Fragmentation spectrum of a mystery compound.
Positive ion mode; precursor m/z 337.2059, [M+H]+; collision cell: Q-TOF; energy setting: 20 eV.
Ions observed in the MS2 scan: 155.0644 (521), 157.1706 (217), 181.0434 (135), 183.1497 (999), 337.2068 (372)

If [M+H]+ is correct, the neutral compound is 337.2059 - 1.0073 = 336.1986 Da.
23 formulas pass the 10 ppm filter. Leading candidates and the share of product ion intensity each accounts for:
C17H28N4OS +0.7 ppm, 100%
C16H30ClFN2O2 +1.9 ppm, 100%
C14H29FN4O2S -2.7 ppm, 93%
C15H33N2O2PS -4.2 ppm, 93%
Fragment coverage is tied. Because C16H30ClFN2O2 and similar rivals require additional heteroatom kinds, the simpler C17H28N4OS is chosen (+0.7 ppm; RDBE 6).
Identify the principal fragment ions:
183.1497 C10H19N2O+, loss of C7H10N2S
181.0434 C8H9N2OS+, loss of C9H20N2
157.1706 C9H21N2+, loss of C8H8N2OS
155.0644 C7H11N2S+, loss of C10H18N2O
Spectrum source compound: CC(C)CN1CCC(NC(=O)Nc2nc3c(s2)CCCC3)CC1, C17H28N4OS.
